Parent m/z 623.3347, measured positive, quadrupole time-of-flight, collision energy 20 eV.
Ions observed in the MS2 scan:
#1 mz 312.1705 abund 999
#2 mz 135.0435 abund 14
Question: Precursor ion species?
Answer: [2M+H]+
Question: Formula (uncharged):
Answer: C18H21N3O2
Question: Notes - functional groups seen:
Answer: amide, methoxy, tertiary amine, benzene ring, pyridine, piperazine
Question: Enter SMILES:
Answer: c1ncccc1CN1CCN(C(=O)c2ccccc2OC)CC1
Question: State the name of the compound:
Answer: 1-(2-methoxybenzoyl)-4-[(pyridin-3-yl)methyl]piperazine
